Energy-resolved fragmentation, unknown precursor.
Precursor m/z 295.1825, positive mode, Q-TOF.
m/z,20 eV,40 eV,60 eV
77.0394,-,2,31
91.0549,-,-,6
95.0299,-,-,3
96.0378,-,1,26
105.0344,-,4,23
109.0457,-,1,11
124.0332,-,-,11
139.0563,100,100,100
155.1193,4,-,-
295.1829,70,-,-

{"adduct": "[M+H]+", "fragments": "139.0563 C8H8FO+, 124.0332 C7H5FO+, 109.0457 C7H6F+, 96.0378 C6H5F+", "formula": "C16H23FN2O2", "name": "2-{1-[(3-fluoro-4-methoxyphenyl)methyl]azepan-4-yl}acetamide", "smiles": "COc1ccc(CN2CCCC(CC(N)=O)CC2)cc1F"}
